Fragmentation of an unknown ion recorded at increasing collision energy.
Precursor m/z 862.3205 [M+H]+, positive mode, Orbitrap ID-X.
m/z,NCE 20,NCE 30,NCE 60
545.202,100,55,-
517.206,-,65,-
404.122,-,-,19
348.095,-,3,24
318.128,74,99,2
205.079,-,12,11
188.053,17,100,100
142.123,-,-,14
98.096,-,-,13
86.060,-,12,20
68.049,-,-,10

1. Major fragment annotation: 517.206 C26H28F3N4O4+; 404.122 C20H17F3N3O3+; 348.095 C17H13F3N3O2+
2. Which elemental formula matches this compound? C43H46F3N7O7S
3. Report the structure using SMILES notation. Cc1ncsc1-c1ccc(CNC(=O)C2CC(O)CN2C(=O)C(NC(=O)COCCOc2ccc(-c3cc(Nc4ccc(OC(F)(F)F)cc4)ncn3)cc2)C(C)(C)C)cc1
